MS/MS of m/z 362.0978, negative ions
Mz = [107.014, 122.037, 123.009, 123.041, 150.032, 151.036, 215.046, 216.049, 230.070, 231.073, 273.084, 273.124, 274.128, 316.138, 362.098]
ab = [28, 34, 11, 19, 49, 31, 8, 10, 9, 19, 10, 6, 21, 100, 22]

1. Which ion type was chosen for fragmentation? [M+Cl]-
2. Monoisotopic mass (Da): 327.1293
3. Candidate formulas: C10H21N3O9 (+1.9 ppm), C19H21NO2S (-2.8 ppm), C19H18FNO3 (+4.1 ppm); 24 CHNOPSFCl formulas within 5 ppm
4. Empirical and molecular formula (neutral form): C19H21NO2S
5. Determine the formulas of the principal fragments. 274.128 C16H20NOS-; 273.084 C15H15NO2S-; 231.073 C13H13NOS-
6. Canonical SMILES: O=C(NCC(O)c1ccc(-c2cccs2)cc1)C1CC=CCC1
7. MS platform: Orbitrap ID-X, MSn scans merged into one pseudo-MS2
8. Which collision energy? stepped or merged NCE 15/20/40/60
